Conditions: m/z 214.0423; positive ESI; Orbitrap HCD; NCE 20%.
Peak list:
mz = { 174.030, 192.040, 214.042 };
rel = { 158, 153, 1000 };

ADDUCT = [M+H]+
FORMULA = C8H5F2N3O2
SMILES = O=C(O)c1c(C(F)F)nc2cnccn12
